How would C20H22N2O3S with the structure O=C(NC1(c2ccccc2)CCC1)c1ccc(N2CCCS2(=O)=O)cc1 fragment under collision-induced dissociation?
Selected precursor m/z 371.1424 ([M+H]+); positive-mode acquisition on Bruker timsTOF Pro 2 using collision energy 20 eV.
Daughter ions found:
Tall [over 30%]: 131.0860,241.0647
Medium [5 to 30%]: 243.0614
Short [up to 5%]: 103.0545,371.1416
Ion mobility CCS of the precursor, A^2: 193.3
